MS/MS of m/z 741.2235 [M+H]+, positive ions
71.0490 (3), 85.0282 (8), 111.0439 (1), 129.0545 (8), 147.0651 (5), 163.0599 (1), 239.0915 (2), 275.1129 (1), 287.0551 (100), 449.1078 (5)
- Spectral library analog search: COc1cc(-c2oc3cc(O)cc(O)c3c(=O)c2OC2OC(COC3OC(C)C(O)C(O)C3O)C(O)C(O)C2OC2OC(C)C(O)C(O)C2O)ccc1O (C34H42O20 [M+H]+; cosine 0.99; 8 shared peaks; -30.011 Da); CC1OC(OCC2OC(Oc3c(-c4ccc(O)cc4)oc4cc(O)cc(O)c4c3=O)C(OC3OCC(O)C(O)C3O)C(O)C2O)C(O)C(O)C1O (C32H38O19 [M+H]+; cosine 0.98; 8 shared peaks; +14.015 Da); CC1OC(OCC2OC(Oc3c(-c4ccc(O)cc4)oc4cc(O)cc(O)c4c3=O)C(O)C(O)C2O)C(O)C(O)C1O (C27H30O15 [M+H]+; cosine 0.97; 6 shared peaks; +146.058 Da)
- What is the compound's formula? C33H40O19
- Peak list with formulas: 449.1078 C21H21O11+; 287.0551 C15H11O6+; 147.0651 C6H11O4+; 129.0545 C6H9O3+; 85.0282 C4H5O2+
- Suggested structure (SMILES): CC1OC(OCC2OC(Oc3c(-c4ccc(O)cc4)oc4cc(O)cc(O)c4c3=O)C(OC3OC(C)C(O)C(O)C3O)C(O)C2O)C(O)C(O)C1O
- Assigned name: Clitorin
- Reported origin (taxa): Lysimachia nummularia, Lysimachia fortunei, Lysimachia christinae and others
- Instrument: Orbitrap ID-X
- Collision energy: NCE 20%
